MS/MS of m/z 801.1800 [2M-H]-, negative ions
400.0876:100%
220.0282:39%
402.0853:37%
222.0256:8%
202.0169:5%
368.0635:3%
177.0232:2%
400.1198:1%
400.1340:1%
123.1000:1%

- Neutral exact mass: 401.0942
- Give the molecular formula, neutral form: C20H17ClFN3O3
- Calculated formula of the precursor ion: C40H33Cl2F2N6O6-
- Note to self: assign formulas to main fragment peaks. 220.0282 C10H7ClN3O-
- Elucidated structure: Fc1ccc(C(CNC(=O)c2c[nH]nc2-c2ccc(Cl)cc2)C(=O)OC)cc1
- Which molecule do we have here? methyl 3-{[3-(4-chlorophenyl)-1H-pyrazol-4-yl]formamido}-2-(4-fluorophenyl)propanoate
- MS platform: Bruker timsTOF Pro 2
- CE: 20/40/60 eV combined
- Collision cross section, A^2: 274.1
